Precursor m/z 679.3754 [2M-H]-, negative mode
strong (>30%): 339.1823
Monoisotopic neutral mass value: 340.1899. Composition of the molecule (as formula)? C19H24N4O2. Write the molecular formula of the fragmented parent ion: C38H47N8O4-. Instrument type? Bruker timsTOF Pro 2. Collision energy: 40 eV. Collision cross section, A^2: 272.0.
